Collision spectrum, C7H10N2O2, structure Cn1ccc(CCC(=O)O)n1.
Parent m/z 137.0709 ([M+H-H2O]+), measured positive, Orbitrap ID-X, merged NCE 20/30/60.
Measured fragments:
41.038 3
42.034 16
54.034 5
55.041 17
56.049 2
65.038 4
67.041 4
68.049 7
82.065 3
83.060 3
95.060 100
109.076 59
137.071 57
